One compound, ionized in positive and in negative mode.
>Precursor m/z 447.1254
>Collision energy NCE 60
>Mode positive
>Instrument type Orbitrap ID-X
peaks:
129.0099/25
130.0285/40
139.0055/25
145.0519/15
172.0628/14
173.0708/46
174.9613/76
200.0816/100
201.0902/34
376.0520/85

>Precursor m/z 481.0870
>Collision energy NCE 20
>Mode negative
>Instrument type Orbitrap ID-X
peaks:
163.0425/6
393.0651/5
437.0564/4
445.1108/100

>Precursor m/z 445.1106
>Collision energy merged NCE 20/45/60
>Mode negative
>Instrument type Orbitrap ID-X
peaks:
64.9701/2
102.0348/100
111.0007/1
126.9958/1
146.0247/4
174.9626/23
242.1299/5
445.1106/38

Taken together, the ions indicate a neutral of 446.1181 from 447.1254 as [M+H]+, 446.1176 from 481.0870 as [M+Cl]-, 446.1179 from 445.1106 as [M-H]-.
Question: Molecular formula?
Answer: C21H23ClN4O3S
Question: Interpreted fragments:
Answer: from the [M-H]- precursor, 242.1299 C14H16N3O-; 174.9626 C6H4ClO2S-
Question: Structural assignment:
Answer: O=c1c2ccccc2c(CNS(=O)(=O)c2cccc(Cl)c2)nn1CCN1CCCC1
